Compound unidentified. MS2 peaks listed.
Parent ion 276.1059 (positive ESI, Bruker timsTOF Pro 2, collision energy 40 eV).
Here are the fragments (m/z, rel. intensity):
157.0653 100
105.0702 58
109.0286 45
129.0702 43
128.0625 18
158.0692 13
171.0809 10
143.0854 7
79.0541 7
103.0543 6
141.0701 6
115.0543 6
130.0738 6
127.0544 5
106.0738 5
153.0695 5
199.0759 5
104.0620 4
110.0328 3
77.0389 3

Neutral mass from [M+H]+: 276.1059 - 1.0073 = 275.0986 Da.
With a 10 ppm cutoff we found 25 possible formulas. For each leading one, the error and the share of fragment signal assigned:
C6H19FN5O2PS +1.9 ppm, 80%
C15H17NO2S +2.3 ppm, 92%
C7H13F4N5O2 -7.0 ppm, 66%
C6H16F2N5O3P +10.0 ppm, 82%
Formula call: C15H17NO2S | +2.3 ppm | RDBE 8
Main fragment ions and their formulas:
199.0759 C13H11O2+, loss of C2H7NS
109.0286 C6H5O2+, loss of C9H13NS
105.0702 C8H9+, loss of C7H9NO2S
104.0620 C8H8+, loss of C7H10NO2S
103.0543 C8H7+, loss of C7H11NO2S
79.0541 C6H7+, loss of C9H11NO2S
77.0389 C6H5+, loss of C9H13NO2S; phenyl
Structural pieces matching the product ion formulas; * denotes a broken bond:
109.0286 *C(=O)c1ccoc1C
105.0702 *Cc1cccc(C*)c1
104.0620 *Cc1cccc(C*)c1
103.0543 *Cc1cccc(C*)c1
Identified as 2-methyl-N-({3-[(methylsulfanyl)methyl]phenyl}methyl)furan-3-carboxamide (C15H17NO2S); SMILES: CSCc1cccc(CNC(=O)c2ccoc2C)c1
